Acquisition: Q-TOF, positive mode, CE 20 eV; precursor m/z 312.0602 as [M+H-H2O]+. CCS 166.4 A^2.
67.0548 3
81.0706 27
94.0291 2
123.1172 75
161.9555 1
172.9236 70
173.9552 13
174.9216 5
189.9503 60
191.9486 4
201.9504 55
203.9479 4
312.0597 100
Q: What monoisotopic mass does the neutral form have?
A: 329.0627
Q: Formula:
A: C14H20BrNO3
Q: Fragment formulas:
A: 201.9504 C6H5BrNO2+; 189.9503 C5H5BrNO2+; 172.9236 C5H2BrO2+; 123.1172 C9H15+; 81.0706 C6H9+
Q: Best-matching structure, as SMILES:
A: CC(O)(CNC(=O)c1coc(Br)c1)C1CCCCC1
